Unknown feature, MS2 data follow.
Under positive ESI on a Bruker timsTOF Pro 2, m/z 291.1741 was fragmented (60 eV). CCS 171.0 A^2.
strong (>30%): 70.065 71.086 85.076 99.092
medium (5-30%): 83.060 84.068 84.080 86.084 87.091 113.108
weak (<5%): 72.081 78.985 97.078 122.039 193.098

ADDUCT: [M+H]+
NEUTRAL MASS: 290.1664
PRECURSOR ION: C13H27N2O3S+
FRAGMENTS: 99.092 C5H11N2+; 85.076 C4H9N2+; 84.080 C5H10N+; 71.086 C5H11+; 70.065 C4H8N+
FORMULA: C13H26N2O3S
RDBE: 2
GROUPS: amide; tertiary amine; piperazine
SMILES: CCC(C)(C)C(=O)N1CCN(CCS(C)(=O)=O)CC1
